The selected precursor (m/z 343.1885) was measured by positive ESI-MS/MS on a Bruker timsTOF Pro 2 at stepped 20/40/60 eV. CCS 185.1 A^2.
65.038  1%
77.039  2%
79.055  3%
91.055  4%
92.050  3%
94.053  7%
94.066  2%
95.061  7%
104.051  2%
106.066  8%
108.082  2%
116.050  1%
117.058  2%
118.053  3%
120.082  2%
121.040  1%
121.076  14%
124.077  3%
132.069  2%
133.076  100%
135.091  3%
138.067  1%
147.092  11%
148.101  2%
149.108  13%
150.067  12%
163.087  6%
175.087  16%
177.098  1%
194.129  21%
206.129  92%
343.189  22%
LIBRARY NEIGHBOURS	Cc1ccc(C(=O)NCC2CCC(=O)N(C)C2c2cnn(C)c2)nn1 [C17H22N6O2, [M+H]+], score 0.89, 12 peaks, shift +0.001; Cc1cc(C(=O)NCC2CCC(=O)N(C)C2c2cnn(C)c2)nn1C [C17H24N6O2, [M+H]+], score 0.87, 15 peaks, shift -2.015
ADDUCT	[M+H]+
NEUTRAL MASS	342.1804
FORMULA	C17H22N6O2
RDBE	10
SMILES	Cc1cc(C(=O)NCC2CCC(=O)N(C)C2c2cnn(C)c2)cnn1
NAME	6-methyl-N-{[(2S,3R)-1-methyl-2-(1-methyl-1H-pyrazol-4-yl)-6-oxopiperidin-3-yl]methyl}pyridazine-4-carboxamide
